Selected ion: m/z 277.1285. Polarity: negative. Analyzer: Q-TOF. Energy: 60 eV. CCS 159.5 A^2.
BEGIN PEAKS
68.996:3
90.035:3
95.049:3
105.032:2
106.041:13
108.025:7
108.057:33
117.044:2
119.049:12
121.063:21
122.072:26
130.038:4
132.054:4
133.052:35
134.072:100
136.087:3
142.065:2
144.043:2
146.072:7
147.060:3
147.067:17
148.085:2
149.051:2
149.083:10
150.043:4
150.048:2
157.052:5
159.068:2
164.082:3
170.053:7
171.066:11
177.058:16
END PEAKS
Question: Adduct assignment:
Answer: [M-H]-
Question: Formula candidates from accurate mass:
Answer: C11H17F3N4O (+1.2 ppm), C9H22N6S2 (+3.7 ppm), C8H18N6O5 (+6.9 ppm); 15 CHNOPSFCl formulas within 10 ppm
Question: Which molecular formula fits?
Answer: C11H17F3N4O
Question: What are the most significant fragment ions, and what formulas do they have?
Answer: 149.083 C7H9N4-; 147.067 C7H7N4-; 146.072 C8H8N3-; 136.087 C7H10N3-; 134.072 C7H8N3-; 122.072 C6H8N3-; 108.057 C5H6N3-; 106.041 C5H4N3-
Question: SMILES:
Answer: Cc1n[nH]c(C2CCOC2CN(C)CC(F)(F)F)n1
Question: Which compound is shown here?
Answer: methyl({[(2S,3S)-3-(3-methyl-1H-1,2,4-triazol-5-yl)oxolan-2-yl]methyl})(2,2,2-trifluoroethyl)amine
